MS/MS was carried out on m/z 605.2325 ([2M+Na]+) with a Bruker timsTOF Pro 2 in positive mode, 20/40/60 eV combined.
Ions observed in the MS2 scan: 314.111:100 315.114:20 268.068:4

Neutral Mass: 291.1219
Formula: C14H17N3O4
